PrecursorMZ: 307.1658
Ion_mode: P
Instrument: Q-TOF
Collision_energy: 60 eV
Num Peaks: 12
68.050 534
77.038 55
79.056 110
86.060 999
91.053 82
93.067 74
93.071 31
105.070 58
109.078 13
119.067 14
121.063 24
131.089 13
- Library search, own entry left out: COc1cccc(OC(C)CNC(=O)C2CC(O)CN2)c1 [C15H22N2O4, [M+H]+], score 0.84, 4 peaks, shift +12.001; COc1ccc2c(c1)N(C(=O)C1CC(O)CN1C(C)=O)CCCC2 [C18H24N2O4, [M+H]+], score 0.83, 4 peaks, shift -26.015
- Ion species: [M+H]+
- Formulas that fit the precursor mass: C16H22N2O4 (+1.8 ppm), C9H19FN8O3 (+6.9 ppm), C16H25ClF2O (+7.6 ppm), C11H20F2N6O2 (-10.0 ppm); 25 CHNOPSFCl formulas within 10 ppm
- Elemental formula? C16H22N2O4
- Which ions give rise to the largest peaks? 105.070 C8H9+, 93.071 C7H9+, 91.053 C7H7+, 86.060 C4H8NO+, 79.056 C6H7+, 77.038 C6H5+, 68.050 C4H6N+
- Inferred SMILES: COCc1ccccc1CNC(=O)C1CC(O)CN1C(C)=O
- What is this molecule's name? (2R,4R)-1-acetyl-4-hydroxy-N-{[2-(methoxymethyl)phenyl]methyl}pyrrolidine-2-carboxamide
